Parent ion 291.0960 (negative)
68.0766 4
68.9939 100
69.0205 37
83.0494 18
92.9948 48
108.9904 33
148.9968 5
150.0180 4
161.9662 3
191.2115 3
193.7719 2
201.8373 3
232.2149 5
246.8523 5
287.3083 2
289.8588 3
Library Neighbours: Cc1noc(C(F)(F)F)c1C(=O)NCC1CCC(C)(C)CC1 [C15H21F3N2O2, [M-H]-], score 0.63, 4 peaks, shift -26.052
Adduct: [M-H]-
Formula: C12H15F3N2O3
Fragments: 150.0180 C5H3F3NO-; 148.9968 C4F3N2O-; 83.0494 C5H7O-; 69.0205 C3H3NO-; 68.9939 CF3-
Groups: amide, alcohol, trifluoromethyl
Smiles: Cc1noc(C(F)(F)F)c1C(=O)NCC1(CO)CCC1
Instrument: Bruker timsTOF Pro 2
Collision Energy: 60 eV
Ccs: 167.4
